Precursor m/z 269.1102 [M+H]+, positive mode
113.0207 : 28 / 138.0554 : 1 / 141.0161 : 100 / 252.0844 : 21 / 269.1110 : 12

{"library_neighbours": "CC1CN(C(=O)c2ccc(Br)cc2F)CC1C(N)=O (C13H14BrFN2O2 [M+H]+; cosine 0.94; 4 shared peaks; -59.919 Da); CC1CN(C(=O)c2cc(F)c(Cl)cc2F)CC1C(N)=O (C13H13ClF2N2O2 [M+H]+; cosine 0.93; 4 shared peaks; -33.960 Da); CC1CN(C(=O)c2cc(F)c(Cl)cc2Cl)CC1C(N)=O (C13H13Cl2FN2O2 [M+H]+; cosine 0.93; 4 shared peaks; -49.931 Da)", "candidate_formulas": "C14H18FO2P (+0.3 ppm), C13H14F2N2O2 (+2.2 ppm), C8H17FN4O3S (+8.9 ppm); 20 CHNOPSFCl formulas within 10 ppm", "formula": "C13H14F2N2O2", "fragments": "252.0844 C13H12F2NO2+; 141.0161 C7H3F2O+; 113.0207 C6H3F2+", "smiles": "Fc1cc(F)ccc1C(=O)N1CC(C)C(C(N)=O)C1", "instrument": "Bruker timsTOF Pro 2", "collision_energy": "stepped 20/40/60 eV", "ccs": "154.2"}
